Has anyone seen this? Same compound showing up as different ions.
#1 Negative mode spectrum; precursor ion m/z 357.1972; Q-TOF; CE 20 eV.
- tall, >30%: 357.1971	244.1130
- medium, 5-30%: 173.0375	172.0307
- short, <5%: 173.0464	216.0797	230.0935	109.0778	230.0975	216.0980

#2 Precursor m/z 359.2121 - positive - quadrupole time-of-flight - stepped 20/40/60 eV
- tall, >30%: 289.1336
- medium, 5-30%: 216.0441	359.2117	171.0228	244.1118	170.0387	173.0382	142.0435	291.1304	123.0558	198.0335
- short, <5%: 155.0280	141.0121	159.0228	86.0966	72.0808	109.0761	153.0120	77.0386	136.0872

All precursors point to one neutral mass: 358.2045 from 357.1972 as [M-H]-, 358.2048 from 359.2121 as [M+H]+.
Formula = C16H30N4O3S
Fragments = from the [M-H]- precursor, 244.1130 C10H18N3O2S-, 173.0375 C6H9N2O2S-, 172.0307 C6H8N2O2S-
Smiles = CCN(CC)S(=O)(=O)c1c(C)nn(CC(=O)NC(C)(C)CC)c1C
Name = 2-[4-(diethylsulfamoyl)-3,5-dimethyl-1H-pyrazol-1-yl]-N-(2-methylbutan-2-yl)acetamide
